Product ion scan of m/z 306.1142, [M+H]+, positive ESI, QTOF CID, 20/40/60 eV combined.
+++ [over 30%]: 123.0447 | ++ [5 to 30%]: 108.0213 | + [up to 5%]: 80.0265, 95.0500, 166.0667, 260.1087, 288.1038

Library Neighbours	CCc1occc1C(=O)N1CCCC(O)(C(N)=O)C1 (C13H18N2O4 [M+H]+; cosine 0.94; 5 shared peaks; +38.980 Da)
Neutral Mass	305.1063
Candidate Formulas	C16H16FNO4 (+1.9 ppm), C11H20ClN5OS (-2.6 ppm), C8H21ClFN5O2S (-6.3 ppm), C14H16ClN5O (+8.5 ppm); 44 CHNOPSFCl formulas within 10 ppm
Formula	C16H16FNO4
Precursor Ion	C16H17FNO4+
Smiles	CCc1occc1C(=O)NCC(C(=O)O)c1ccc(F)cc1
